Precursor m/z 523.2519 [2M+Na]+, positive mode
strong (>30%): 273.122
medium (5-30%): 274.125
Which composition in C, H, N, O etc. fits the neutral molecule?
C13H18N2O3
Top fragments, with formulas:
273.122 C13H18N2NaO3+
Determine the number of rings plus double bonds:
6
Instrument:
Bruker timsTOF Pro 2
Energy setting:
stepped 20/40/60 eV
CCS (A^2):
239.6
